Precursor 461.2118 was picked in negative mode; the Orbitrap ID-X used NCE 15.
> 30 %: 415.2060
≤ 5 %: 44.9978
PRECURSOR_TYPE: [M+HCOO]-. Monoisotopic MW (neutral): 416.2134. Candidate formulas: C23H32N2O3S (+0.6 ppm), C16H32N8OS2 (-1.1 ppm), C16H29FN8O2S (+4.3 ppm), C24H33O4P (+4.7 ppm); 52 CHNOPSFCl formulas within 5 ppm. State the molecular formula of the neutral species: C23H32N2O3S. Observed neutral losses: CH2O2 (formic acid from the adduct) to 415.2060. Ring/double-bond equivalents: 9. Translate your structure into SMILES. CCc1cccc(CC)c1NC(=O)CCc1ccc(S(=O)(=O)NC(C)(C)C)cc1.
